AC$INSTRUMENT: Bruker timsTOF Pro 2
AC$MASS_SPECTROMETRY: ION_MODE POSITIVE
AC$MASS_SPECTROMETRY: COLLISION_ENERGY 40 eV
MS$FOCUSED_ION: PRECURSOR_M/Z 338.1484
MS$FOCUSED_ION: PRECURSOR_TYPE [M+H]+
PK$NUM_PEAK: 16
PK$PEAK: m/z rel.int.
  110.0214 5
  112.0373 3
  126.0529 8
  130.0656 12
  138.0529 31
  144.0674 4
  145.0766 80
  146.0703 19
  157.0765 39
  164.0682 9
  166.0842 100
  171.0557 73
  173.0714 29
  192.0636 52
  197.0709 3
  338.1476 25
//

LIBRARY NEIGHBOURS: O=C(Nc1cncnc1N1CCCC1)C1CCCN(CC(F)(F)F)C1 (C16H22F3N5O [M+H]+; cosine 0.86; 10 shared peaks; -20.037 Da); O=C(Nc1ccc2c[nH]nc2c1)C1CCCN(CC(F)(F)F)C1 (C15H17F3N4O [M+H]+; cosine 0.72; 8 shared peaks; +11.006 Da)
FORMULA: C17H18F3N3O
PRECURSOR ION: C17H19F3N3O+
SMILES: O=C(Nc1cccc2ncccc12)C1CCCN(CC(F)(F)F)C1
NAME: N-(quinolin-5-yl)-1-(2,2,2-trifluoroethyl)piperidine-3-carboxamide
